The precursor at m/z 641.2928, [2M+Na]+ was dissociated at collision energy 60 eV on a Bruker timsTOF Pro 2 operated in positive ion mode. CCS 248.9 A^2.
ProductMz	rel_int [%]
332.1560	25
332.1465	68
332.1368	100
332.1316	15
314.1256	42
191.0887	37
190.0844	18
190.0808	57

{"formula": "C15H23N3O2S", "smiles": "CC(C)c1cnc(NC(=O)C(C(C)C)N2CCCC2=O)s1"}
